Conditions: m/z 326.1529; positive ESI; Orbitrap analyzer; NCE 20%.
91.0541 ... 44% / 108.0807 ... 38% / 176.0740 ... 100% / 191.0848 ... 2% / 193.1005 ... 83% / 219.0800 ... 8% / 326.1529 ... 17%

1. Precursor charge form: [M+H]+
2. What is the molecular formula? C15H23N3O3S
3. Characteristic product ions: 91.0541 = benzyl/tropylium
4. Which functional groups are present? sulfonamide, urea, benzene ring, piperidine
5. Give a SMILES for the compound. CS(=O)(=O)N1CCC(CNC(=O)NCc2ccccc2)CC1
